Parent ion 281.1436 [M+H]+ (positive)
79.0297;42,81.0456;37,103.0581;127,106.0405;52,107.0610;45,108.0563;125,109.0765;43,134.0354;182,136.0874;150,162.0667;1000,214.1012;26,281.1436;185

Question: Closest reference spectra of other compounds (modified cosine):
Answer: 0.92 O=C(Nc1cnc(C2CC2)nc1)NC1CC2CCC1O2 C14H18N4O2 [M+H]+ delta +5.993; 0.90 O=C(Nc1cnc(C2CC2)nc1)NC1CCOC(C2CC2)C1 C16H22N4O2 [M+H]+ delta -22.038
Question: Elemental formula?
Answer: C13H20N4OS
Question: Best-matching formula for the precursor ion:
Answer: C13H21N4OS+
Question: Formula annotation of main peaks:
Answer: 162.0667 C8H8N3O+, 136.0874 C7H10N3+, 134.0354 C6H4N3O+, 108.0563 C5H6N3+, 103.0581 C5H11S+
Question: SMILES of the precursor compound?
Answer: CCC(CSC)NC(=O)Nc1cnc(C2CC2)nc1
Question: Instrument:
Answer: Bruker timsTOF Pro 2
Question: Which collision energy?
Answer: stepped 20/40/60 eV
Question: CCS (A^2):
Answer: 172.9
